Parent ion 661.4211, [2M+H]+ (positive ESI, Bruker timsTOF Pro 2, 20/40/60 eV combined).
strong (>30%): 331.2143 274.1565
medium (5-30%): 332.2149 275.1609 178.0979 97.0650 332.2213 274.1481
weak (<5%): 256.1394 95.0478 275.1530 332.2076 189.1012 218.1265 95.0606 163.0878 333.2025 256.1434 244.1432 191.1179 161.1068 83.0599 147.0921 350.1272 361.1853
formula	C18H26N4O2
fragments	331.2143 C18H27N4O2+; 274.1565 C15H20N3O2+; 178.0979 C9H12N3O+
smiles	Cn1ccnc1C1C(NCC2=CCCOC2)CCC(=O)N1C1CC1
